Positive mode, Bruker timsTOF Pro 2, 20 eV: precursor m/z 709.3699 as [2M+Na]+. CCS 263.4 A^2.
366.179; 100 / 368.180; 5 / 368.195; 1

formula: C19H25N3O3
